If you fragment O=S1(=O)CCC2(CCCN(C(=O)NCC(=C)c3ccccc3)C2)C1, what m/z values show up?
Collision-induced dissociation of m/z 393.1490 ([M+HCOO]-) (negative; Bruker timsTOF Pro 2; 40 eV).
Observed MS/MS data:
347.139 (139), 188.075 (661, C8H14NO2S-), 160.045 (28, C6H10NO2S-), 158.060 (999, C10H8NO-), 103.055 (29, C8H7-), 78.986 (32, CH3O2S-), 63.963 (81, O2S-)
CCS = 188.5
